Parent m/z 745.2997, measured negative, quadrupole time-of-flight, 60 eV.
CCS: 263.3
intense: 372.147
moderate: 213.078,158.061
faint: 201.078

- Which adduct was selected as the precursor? [2M-H]-
- MolecularFormula: C21H19N5O2
- Write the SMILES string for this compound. Cc1nnc(-c2ccc(C(=O)N3CCC4(C3)C(=O)Nc3ccccc34)cc2)[nH]1
- Compound: 1'-[4-(5-methyl-4H-1,2,4-triazol-3-yl)benzoyl]-1,2-dihydrospiro[indole-3,3'-pyrrolidin]-2-one
